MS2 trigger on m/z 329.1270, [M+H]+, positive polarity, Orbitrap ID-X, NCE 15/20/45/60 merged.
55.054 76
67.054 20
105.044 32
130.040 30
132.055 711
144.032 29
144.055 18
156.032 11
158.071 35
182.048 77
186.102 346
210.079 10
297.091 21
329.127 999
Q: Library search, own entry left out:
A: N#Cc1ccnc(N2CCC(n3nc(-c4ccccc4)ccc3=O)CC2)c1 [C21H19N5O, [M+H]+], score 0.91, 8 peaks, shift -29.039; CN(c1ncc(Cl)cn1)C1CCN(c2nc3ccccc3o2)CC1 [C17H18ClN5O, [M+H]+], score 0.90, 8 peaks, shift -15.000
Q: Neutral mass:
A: 328.1203
Q: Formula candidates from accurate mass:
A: C15H27Cl2FS (+0.8 ppm), C16H17ClN6 (-1.8 ppm), C18H20ClF3 (-2.6 ppm), C12H23F2N2O2PS (+3.4 ppm), C13H26ClFN2S2 (-3.9 ppm); 29 CHNOPSFCl formulas within 5 ppm
Q: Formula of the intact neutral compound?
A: C16H17ClN6
Q: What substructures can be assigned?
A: nitrile; pyridine; piperidine; pyrimidine; aryl chloride
Q: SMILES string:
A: CN(c1ncc(Cl)cn1)C1CCN(c2ccnc(C#N)c2)CC1
